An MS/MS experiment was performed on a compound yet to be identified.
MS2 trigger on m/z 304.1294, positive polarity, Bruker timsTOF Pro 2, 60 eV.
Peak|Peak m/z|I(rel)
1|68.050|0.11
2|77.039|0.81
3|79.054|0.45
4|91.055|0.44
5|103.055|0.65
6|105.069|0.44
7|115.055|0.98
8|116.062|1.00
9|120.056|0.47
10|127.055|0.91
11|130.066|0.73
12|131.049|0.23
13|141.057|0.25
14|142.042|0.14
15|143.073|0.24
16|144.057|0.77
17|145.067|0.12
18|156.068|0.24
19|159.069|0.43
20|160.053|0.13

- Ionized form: [M+H]+
- Note: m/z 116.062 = C9H8+
- Diagnostic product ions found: 91.055 = benzyl/tropylium, 77.039 = phenyl
- Predicted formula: C15H17N3O4
- Deduced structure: COc1cccc(C2CC(O)CN2C(=O)c2noc(C)n2)c1
